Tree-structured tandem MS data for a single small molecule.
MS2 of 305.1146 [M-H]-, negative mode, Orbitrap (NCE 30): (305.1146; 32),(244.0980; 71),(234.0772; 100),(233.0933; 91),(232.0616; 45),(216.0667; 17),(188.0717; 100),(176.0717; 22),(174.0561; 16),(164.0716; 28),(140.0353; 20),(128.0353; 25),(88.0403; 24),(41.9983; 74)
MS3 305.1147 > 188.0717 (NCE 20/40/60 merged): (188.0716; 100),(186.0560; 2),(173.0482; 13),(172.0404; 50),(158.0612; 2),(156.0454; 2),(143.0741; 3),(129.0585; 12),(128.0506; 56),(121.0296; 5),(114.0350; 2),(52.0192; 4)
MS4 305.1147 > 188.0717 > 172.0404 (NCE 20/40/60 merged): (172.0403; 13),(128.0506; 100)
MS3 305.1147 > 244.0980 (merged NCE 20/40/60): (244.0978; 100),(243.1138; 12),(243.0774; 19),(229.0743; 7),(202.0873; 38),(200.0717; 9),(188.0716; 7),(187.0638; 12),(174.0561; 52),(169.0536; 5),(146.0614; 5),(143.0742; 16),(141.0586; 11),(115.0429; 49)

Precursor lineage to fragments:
C15H17N2O5- -(C4H7NO3)-> C11H10NO2- -(CH4)-> C10H6NO2-
C15H17N2O5- -(CH3NO2)-> C14H14NO3-
{"formula": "C15H18N2O5", "smiles": "COC(=O)c1ccc2c(c1)CCC(NC(=O)C(C)O)C(=O)N2"}
